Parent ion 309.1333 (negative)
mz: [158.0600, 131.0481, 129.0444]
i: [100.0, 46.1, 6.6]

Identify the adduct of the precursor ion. [M-H]-. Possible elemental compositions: C15H17F3N4 (+0.1 ppm), C17H18N4O2 (-7.7 ppm), C9H20ClFN8O (-8.7 ppm), C14H27FO2S2 (-9.9 ppm); 34 CHNOPSFCl formulas within 10 ppm. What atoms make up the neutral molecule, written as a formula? C15H17F3N4. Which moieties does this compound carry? aniline nitrogen; benzene ring; trifluoromethyl. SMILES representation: FC(F)(F)C1CCCC(Nc2cccc(-c3nnc[nH]3)c2)C1. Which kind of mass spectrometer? Bruker timsTOF Pro 2. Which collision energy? 60 eV. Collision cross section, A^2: 177.2.
